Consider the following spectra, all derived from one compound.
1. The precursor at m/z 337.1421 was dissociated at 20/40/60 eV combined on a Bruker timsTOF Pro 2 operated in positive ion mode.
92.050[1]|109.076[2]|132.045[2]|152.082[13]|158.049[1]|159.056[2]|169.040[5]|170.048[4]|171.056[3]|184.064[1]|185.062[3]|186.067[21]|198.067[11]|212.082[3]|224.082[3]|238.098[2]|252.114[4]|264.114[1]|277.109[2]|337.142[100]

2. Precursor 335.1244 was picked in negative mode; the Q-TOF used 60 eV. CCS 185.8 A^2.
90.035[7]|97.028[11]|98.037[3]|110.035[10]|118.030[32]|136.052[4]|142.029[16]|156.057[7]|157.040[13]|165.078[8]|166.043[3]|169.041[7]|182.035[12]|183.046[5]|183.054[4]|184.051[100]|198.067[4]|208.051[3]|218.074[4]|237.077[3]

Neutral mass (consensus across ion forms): 336.1348 from 337.1421 as [M+H]+, 336.1317 from 335.1244 as [M-H]-
Candidate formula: C17H16N6O2
Formula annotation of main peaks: from the [M-H]- precursor, 184.051 C10H6N3O-, 182.035 C10H4N3O-, 165.078 C7H9N4O-, 156.057 C9H6N3-, 110.035 C4H4N3O-
Annotation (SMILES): [nH]1[nH]c(C2CCCN(c3ncnc4c3oc3ccccc34)C2)nc1=O
